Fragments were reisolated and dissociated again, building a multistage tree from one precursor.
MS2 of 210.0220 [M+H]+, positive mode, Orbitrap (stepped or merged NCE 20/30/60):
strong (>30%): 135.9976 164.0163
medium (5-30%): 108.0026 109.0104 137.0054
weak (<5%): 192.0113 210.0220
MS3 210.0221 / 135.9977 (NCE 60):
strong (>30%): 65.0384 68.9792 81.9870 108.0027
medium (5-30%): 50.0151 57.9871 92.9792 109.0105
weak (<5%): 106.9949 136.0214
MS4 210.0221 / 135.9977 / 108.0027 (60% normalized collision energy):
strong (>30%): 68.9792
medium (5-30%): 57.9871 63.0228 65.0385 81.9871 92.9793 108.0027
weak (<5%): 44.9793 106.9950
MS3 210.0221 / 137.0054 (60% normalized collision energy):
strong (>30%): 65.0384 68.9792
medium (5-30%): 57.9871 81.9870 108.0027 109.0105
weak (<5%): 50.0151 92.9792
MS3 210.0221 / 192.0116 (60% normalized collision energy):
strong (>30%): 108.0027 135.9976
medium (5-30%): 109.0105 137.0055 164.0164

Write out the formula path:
C9H8NO3S+, minus H2O gives C9H6NO2S+
formula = C9H7NO3S
smiles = O=C(O)Cn1sc2ccccc2c1=O
